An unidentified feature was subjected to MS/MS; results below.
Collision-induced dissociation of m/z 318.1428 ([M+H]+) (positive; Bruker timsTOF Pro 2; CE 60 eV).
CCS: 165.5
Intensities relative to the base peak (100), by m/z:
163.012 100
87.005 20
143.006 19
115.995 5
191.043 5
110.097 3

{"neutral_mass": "317.1351", "precursor_ion": "C14H19F3N3O2+", "fragments": "191.043 C7H6F3N2O+, 163.012 C5H2F3N2O+", "formula": "C14H18F3N3O2", "rdbe": "6", "groups": "amide; piperidine; pyrazole; trifluoromethyl", "smiles": "CCn1cc(C(=O)N2CCCC3OCCC32)c(C(F)(F)F)n1"}
